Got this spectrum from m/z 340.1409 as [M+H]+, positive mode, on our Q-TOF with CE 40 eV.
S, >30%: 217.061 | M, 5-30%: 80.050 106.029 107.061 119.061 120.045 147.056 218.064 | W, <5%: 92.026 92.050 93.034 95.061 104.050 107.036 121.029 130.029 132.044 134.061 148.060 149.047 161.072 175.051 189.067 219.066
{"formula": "C17H17N5O3", "smiles": "C(=O)(c1cccc(OCc2noc(C)n2)c1)N1CCc2[nH]ncc2C1", "name": "5-methyl-3-[(3-{1H,4H,5H,6H,7H-pyrazolo[4,3-c]pyridine-5-carbonyl}phenoxy)methyl]-1,2,4-oxadiazole"}
